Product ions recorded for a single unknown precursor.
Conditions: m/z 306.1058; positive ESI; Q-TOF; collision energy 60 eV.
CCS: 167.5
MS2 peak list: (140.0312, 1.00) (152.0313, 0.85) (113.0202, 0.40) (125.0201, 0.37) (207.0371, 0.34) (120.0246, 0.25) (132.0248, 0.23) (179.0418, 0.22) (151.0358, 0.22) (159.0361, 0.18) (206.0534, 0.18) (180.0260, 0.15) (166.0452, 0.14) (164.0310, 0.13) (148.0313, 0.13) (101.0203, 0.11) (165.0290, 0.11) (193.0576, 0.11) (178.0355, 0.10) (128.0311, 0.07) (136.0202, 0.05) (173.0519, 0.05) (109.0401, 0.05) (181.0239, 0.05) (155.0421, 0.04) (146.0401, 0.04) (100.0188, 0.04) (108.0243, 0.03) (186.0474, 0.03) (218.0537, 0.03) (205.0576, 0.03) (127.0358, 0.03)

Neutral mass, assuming [M+H]+: 306.1058 - 1.0073 = 305.0985 Da.
At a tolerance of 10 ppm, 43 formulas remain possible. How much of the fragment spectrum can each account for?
C10H19N5O2S2 +1.7 ppm, 92%
C15H13F2N3O2 +3.1 ppm, 93%
C9H15N5O7 +4.5 ppm, 79%
C8H10F3N9O +8.1 ppm, 91%
C15H13F2N3O2 and C10H19N5O2S2 tie on the fragments. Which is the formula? C15H13F2N3O2 (+3.1 ppm, RDBE 10).
Fragment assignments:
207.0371 C10H5F2N2O+, loss of C5H9NO
206.0534 C10H6F2N3+, loss of C5H8O2
179.0418 C9H5F2N2+, loss of C6H9NO2
164.0310 C9H4F2N+, loss of C6H10N2O2
113.0202 C6H3F2+, loss of C9H11N3O2
Which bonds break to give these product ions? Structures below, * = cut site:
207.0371 *C(=O)c1cnn(-c2ccc(F)cc2F)c1
179.0418 *c1cnn(-c2ccc(F)cc2F)c1
113.0202 *c1ccc(F)cc1F
Structure: c1(F)cc(F)ccc1-n1cc(C(=O)N2CCC23COC3)cn1 (C15H13F2N3O2).
